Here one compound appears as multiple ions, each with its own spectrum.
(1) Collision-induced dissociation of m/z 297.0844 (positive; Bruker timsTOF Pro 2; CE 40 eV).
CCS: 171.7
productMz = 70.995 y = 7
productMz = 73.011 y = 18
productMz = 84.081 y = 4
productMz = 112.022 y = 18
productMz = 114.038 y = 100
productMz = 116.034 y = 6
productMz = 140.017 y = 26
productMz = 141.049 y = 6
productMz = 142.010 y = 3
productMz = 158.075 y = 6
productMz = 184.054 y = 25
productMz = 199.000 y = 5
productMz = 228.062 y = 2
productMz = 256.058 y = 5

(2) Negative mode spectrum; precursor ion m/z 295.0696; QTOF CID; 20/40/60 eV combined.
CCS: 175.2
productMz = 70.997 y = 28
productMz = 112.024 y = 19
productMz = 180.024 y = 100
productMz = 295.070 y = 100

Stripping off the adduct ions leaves 296.0771 from 297.0844 as [M+H]+; 296.0769 from 295.0696 as [M-H]-.
- Which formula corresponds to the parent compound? C12H16N4OS2
- Key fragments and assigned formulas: from the [M+H]+ precursor, 184.054 C7H10N3OS+; 141.049 C6H9N2S+; 140.017 C6H6NOS+; 114.038 C5H8NS+; 112.022 C5H6NS+
- Compound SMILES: s1c(C)nc(C)c1C(=O)Nc1nnc(CC(C)C)s1
